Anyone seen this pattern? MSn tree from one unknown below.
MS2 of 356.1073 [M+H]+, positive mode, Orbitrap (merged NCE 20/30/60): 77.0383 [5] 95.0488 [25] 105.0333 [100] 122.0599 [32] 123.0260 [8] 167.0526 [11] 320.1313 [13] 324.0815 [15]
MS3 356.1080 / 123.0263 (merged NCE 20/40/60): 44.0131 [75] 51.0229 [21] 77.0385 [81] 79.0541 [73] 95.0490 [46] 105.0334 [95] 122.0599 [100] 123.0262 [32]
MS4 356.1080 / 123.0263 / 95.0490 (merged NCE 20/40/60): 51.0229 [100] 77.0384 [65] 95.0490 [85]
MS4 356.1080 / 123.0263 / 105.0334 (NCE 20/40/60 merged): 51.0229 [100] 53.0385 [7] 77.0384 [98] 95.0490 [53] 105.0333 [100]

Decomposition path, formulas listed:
C17H23ClNO3S+, minus C10H16ClNO3 gives C7H7S+
Formula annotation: C17H22ClNO3S
Class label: Benzene and substituted derivatives / Benzoic acids and derivatives
Give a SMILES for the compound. c1(C(=O)NC2CSC(CCCCC(=O)OC)C2Cl)ccccc1
Identity: methyl 5-(4-benzamido-3-chlorothiolan-2-yl)pentanoate
